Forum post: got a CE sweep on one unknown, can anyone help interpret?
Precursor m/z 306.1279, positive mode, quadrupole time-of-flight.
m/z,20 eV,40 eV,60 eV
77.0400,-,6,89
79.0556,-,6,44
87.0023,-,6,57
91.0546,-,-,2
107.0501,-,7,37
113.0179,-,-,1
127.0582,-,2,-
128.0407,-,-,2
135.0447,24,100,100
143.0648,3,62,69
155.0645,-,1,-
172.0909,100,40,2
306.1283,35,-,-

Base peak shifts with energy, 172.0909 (C7H14N3S+) first, then 135.0447 (C8H7O2+) at the top of the ramp.
Give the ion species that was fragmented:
[M+H]+
Assigned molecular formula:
C15H19N3O2S
Connectivity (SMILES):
Cc1cccc(C(=O)NCc2nnc(C(C)(C)C)s2)c1O
